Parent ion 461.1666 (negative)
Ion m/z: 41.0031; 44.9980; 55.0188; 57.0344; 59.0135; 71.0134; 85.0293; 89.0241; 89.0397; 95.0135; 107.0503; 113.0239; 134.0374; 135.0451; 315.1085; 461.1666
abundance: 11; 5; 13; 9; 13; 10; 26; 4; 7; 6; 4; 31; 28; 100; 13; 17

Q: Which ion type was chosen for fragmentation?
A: [M-H]-
Q: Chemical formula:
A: C20H30O12
Q: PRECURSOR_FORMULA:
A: C20H29O12-
Q: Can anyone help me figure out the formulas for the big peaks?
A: 135.0451 C8H7O2-, 134.0374 C8H6O2-, 113.0239 C5H5O3-, 85.0293 C4H5O2-, 55.0188 C3H3O-
Q: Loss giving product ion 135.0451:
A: C12H22O10
Q: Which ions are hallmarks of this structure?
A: 113.0239 = hexuronic-acid or hexose ring fragment, 59.0135 = acetate or sugar cross-ring ion
Q: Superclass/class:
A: Organic oxygen compounds / Organooxygen compounds
Q: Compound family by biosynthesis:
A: Shikimates and Phenylpropanoids > Phenylethanoids (C6-C2) > Phenylethanoids
Q: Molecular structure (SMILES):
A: CC1OC(OC2C(O)C(CO)OC(OCCc3ccc(O)c(O)c3)C2O)C(O)C(O)C1O
Q: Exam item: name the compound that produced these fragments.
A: Verbasoside
Q: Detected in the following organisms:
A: Rehmannia glutinosa, Barleria strigosa, among others
Q: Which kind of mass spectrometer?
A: Orbitrap ID-X, MSn scans merged into one pseudo-MS2
Q: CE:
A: NCE 20/40/45/60 merged
